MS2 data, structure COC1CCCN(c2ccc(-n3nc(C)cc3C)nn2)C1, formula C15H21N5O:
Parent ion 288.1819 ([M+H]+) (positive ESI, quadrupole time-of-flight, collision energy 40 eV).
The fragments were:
DOMINANT, over 30%: m/z 228.125 [C12H14N5+],256.156 [C14H18N5+]
INTERMEDIATE, 5 to 30%: m/z 132.056 [C7H6N3+],160.088 [C9H10N3+],187.098 [C10H11N4+],202.109 [C10H12N5+]
MINOR, up to 5%: m/z 147.091 [C9H11N2+],214.109 [C11H12N5+]
Collision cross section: 169.8
